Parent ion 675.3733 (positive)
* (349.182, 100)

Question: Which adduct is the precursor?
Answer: [2M+Na]+
Question: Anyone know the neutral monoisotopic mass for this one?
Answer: 326.1918
Question: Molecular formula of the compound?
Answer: C16H24F2N4O
Question: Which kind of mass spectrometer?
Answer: Bruker timsTOF Pro 2
Question: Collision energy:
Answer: 40 eV
Question: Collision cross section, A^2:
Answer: 249.2
